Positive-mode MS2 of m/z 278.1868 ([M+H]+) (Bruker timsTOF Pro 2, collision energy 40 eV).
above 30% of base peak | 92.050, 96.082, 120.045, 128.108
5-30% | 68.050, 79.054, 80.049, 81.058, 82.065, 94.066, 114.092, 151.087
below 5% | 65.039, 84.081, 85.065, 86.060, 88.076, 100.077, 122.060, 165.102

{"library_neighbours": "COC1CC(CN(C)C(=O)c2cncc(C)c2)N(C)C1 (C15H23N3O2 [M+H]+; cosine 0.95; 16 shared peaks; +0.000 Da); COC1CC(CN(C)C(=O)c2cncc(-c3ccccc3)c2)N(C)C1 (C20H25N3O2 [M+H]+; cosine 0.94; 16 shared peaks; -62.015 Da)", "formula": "C15H23N3O2", "fragments": "128.108 C7H14NO+, 120.045 C7H6NO+, 92.050 C6H6N+", "smiles": "C1C(OC)CN(C)C1CN(C)C(=O)c1cccnc1C"}
